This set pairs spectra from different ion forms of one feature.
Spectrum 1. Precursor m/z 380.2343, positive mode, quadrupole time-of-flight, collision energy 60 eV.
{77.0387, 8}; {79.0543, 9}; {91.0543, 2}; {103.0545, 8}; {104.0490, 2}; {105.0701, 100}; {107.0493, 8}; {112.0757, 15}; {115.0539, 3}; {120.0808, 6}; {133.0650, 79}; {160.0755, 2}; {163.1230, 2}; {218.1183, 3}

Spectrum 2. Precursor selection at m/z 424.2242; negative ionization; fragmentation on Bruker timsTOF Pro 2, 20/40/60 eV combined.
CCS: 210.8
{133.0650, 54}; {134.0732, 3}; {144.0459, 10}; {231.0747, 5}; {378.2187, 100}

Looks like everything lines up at 379.2270 from 380.2343 as [M+H]+; 379.2260 from 424.2242 as [M+HCOO]- neutral.
Deduce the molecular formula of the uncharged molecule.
C23H29N3O2
Which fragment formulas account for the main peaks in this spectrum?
from the [M+HCOO]- precursor, 378.2187 C23H28N3O2-, 144.0459 C9H6NO-, 133.0650 C9H9O-
What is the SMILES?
CC(CNC(=O)C1COc2ccccc2C1)N1CCN(c2ccccc2)CC1
